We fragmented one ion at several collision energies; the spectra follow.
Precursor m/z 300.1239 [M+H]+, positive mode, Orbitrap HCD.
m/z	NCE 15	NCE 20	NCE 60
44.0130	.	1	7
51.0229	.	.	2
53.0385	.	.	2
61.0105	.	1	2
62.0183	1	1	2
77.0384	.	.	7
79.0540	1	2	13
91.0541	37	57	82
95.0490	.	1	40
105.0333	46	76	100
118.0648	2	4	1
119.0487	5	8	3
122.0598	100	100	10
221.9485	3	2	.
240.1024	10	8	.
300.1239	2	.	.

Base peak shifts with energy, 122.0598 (C7H8NO+) first, then 105.0333 (C7H5O+) at the top of the ramp.
1. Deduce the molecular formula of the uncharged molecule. C17H17NO4
2. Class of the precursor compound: Benzenoids > Benzene and substituted derivatives > Benzoic acids and derivatives
3. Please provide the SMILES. COC(=O)C(O)C(NC(=O)c1ccccc1)c1ccccc1
